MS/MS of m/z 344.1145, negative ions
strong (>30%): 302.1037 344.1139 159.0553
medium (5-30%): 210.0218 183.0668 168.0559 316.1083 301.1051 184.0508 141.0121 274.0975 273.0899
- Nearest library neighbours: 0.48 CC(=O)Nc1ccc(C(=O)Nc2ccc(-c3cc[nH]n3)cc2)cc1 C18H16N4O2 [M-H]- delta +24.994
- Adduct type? [M-H]-
- Exact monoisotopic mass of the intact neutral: 345.1226
- Which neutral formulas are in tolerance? C16H21F2NO3S (+2.2 ppm), C19H15N5O2 (-2.3 ppm), C13H26Cl2FN3S (+2.7 ppm), C16H24FNO2S2 (-4.3 ppm); 31 CHNOPSFCl formulas within 5 ppm
- Suggest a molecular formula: C19H15N5O2
- double_bond_equivalents: 15
- Substance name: N-(3-{3-[3-(1H-PYRAZOL-5-YL)PHENYL]-1,2,4-OXADIAZOL-5-YL}PHENYL)ACETAMIDE
- Molecular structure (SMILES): CC(=O)Nc1cccc(-c2nc(-c3cccc(-c4ccn[nH]4)c3)no2)c1
- Instrument: Orbitrap ID-X
- CE: NCE 30
